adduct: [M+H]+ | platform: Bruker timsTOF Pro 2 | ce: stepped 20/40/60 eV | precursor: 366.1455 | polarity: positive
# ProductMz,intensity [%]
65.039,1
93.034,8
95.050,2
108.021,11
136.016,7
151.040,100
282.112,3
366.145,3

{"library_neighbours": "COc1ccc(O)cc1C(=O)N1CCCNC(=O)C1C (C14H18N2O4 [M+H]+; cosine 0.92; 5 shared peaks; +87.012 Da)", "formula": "C20H19N3O4", "name": "4-methoxy-3-[3-(5-methyl-1,3,4-oxadiazol-2-yl)-1,2,3,4-tetrahydroisoquinoline-2-carbonyl]phenol", "smiles": "COc1ccc(O)cc1C(=O)N1Cc2ccccc2CC1c1nnc(C)o1"}
